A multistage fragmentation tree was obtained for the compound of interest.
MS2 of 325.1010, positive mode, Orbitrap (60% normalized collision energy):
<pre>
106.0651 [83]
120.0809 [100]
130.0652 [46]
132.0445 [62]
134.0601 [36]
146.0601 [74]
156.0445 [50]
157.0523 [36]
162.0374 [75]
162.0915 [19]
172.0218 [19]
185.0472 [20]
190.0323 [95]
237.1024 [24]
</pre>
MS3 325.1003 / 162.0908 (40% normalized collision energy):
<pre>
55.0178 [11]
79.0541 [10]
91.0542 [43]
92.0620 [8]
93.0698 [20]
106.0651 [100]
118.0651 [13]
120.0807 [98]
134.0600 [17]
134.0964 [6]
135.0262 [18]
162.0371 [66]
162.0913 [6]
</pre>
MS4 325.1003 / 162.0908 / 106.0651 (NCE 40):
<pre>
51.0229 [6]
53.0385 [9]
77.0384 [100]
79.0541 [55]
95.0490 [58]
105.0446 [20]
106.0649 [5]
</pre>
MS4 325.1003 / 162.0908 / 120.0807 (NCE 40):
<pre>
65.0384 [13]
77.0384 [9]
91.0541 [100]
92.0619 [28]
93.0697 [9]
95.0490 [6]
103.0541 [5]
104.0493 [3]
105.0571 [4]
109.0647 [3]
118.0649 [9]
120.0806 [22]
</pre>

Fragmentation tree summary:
C18H17N2O2S+, minus C8H5NOS gives C10H12NO+, minus C3H4O gives C7H8N+
C18H17N2O2S+, minus C8H5NOS gives C10H12NO+, minus C2H2O gives C8H10N+
- Ion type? [M+H]+
- Write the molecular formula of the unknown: C18H16N2O2S
- SMILES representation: c1cc(N2C(=O)CCSC23C(=O)Nc2ccccc23)ccc1C
